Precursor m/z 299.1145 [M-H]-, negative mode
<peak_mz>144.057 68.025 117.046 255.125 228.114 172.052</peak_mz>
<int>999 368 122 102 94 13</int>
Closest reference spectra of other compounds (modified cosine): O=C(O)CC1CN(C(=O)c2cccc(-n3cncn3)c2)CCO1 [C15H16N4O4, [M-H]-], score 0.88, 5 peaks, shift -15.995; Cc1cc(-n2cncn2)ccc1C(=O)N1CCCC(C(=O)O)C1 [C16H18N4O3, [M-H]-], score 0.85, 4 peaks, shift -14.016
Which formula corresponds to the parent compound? C15H16N4O3
What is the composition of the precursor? C15H15N4O3-
Moieties: carboxylic acid, amide, benzene ring, piperidine
SMILES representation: O=C(O)C1CCCN(C(=O)c2cccc(-n3cncn3)c2)C1
Name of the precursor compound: 1-[3-(1H-1,2,4-triazol-1-yl)benzoyl]piperidine-3-carboxylic acid
Which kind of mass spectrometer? Bruker timsTOF Pro 2
CE: 40 eV
CCS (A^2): 168.4
